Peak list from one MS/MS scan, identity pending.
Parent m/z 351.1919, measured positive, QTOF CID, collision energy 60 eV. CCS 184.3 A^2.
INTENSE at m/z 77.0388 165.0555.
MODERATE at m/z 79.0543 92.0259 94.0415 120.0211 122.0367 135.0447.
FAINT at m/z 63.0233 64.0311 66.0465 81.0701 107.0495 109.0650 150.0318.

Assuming [M+H]+, what neutral mass results? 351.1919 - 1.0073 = 350.1846 Da.
formula_candidates=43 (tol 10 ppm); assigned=C18H26N2O5; error=+1.3 ppm; rdbe=7
Explained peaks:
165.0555 C9H9O3+, loss of C9H18N2O2
122.0367 C7H6O2+, loss of C11H21N2O3
120.0211 C7H4O2+, loss of C11H23N2O3
79.0543 C6H7+, loss of C12H20N2O5
77.0388 C6H5+, loss of C12H22N2O5; phenyl
Solution: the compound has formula C18H26N2O5 and SMILES COc1cc(CN2CCCC(O)(CC(=O)N(C)C)C2)cc2c1OCO2.
